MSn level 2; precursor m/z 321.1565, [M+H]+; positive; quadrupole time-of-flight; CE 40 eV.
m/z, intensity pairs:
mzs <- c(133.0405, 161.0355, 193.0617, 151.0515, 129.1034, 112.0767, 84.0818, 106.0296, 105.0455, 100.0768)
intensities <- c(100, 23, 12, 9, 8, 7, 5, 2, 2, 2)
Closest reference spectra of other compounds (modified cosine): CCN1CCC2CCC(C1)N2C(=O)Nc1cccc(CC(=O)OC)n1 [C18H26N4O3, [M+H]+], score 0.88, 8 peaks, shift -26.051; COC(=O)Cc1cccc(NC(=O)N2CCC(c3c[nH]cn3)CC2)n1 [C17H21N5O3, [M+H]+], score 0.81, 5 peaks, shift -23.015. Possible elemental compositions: C15H20N4O4 (+2.4 ppm), C13H17FN8O (-5.3 ppm), C15H20F4N2O (-6.1 ppm), C12H24N4O4S (-8.1 ppm); 30 CHNOPSFCl formulas within 10 ppm. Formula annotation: C15H20N4O4. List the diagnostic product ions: 84.0818 = tetrahydropyridinium (piperidine type). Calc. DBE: 8. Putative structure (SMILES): c1cc(CC(=O)OC)nc(NC(=O)N2CCCC(C(N)=O)C2)c1.
